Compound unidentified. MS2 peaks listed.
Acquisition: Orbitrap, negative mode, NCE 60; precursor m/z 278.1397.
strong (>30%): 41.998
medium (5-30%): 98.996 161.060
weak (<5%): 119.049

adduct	[M-H]-
formula	C15H21NO4
smiles	CC(c1ccccc1)C(NC(=O)OC(C)(C)C)C(=O)O
